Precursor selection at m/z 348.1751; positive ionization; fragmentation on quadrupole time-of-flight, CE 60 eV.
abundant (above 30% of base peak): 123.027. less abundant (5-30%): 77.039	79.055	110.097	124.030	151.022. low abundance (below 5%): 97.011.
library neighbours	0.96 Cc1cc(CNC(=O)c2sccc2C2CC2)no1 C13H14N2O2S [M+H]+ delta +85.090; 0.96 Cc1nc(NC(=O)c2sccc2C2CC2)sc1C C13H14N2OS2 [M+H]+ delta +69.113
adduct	[M+H]+
formula	C18H25N3O2S
fragments	123.027 C7H7S+; 110.097 C7H12N+; 79.055 C6H7+
groups	amide; tertiary amine; piperidine; pyrrolidine; thiophene
smiles	NC(=O)C1CCCN1C1CCN(C(=O)c2sccc2C2CC2)CC1
